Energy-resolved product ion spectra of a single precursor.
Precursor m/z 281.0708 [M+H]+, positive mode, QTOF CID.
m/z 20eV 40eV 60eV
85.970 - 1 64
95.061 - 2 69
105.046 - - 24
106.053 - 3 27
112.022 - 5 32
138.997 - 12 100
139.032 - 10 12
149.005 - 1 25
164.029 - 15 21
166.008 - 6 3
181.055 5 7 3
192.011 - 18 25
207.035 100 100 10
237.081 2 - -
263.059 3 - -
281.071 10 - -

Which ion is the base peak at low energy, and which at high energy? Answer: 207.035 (C8H7N4OS+) and 138.997 (C5H3N2OS+), respectively.
Fragments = 207.035 C8H7N4OS+, 164.029 C7H6N3S+, 139.032 C6H7N2S+, 138.997 C5H3N2OS+
Formula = C11H12N4O3S
Smiles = CC(C(=O)O)C(=O)Nc1nc(-c2cnn(C)c2)cs1
